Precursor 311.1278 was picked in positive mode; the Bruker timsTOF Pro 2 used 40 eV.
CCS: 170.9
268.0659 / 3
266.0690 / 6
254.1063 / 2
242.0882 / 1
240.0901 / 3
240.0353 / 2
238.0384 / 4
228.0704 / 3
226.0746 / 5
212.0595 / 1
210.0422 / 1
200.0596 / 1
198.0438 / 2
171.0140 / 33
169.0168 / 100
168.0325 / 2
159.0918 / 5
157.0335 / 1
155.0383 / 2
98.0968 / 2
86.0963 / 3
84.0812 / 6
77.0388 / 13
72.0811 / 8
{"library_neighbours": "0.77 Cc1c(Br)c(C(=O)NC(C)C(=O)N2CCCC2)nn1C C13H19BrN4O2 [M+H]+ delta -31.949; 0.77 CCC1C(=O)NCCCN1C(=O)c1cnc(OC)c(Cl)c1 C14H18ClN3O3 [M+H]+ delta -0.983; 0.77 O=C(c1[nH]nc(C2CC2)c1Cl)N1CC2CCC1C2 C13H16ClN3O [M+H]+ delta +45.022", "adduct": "[M+H]+", "candidate_formulas": "C11H19F5O4 (+0.6 ppm), C9H16F2N6O4 (+1.3 ppm), C14H19ClN4O2 (+2.8 ppm), C11H19FN2O7 (+9.3 ppm); 44 CHNOPSFCl formulas within 10 ppm", "formula": "C14H19ClN4O2", "fragments": "266.0690 C12H13ClN3O2+, 226.0746 C10H13ClN3O+, 169.0168 C7H6ClN2O+, 84.0812 C5H10N+, 72.0811 C4H10N+", "smiles": "CCN1CCCN(C(=O)c2[nH]nc(C3CC3)c2Cl)CC1=O"}
